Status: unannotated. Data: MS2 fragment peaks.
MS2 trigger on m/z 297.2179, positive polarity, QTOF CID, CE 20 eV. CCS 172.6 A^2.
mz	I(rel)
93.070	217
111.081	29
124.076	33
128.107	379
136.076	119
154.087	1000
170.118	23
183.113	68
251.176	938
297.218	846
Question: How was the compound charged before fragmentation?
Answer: [M+H]+
Question: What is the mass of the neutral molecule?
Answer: 296.2100
Question: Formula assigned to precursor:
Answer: C16H29N2O3+
Question: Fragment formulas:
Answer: 251.176 C14H23N2O2+, 183.113 C9H15N2O2+, 154.087 C8H12NO2+, 136.076 C8H10NO+, 128.107 C7H14NO+, 124.076 C7H10NO+, 93.070 C7H9+
Question: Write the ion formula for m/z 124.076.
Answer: C7H10NO+
Question: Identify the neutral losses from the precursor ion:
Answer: C2H6O (ethanol) to 251.176
Question: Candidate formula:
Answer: C16H28N2O3
Question: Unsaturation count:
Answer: 4
Question: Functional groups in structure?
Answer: alcohol, urea, piperidine, pyrrolidine
Question: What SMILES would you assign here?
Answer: CCOC1CC(CCNC(=O)N2C3CCC2CC(O)C3)C1
